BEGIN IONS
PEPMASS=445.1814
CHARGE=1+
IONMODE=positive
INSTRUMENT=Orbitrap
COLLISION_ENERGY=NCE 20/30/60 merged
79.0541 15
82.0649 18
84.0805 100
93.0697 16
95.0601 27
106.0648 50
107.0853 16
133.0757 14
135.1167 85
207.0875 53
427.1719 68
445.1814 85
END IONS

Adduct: [M+H]+
Formula: C25H30Cl2N2O
Smiles: OC(c1cc(C23CC4CC(CC(C4)C2)C3)nc2c(Cl)cc(Cl)cc12)C1CCCCN1
